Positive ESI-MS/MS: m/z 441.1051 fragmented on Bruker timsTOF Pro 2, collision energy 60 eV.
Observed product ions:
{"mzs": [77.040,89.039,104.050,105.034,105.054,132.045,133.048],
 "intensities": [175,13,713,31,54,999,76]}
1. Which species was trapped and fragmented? [M+H]+
2. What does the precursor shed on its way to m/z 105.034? C13H18ClFN2O3S
3. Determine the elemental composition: C20H22ClFN2O4S
4. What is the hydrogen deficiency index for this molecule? 10
5. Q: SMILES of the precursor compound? c1(C(=O)N2CC(C)OC(C)C2)ccc(CNS(=O)(=O)c2ccc(F)c(Cl)c2)cc1
6. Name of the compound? 3-chloro-N-{[4-(2,6-dimethylmorpholine-4-carbonyl)phenyl]methyl}-4-fluorobenzene-1-sulfonamide
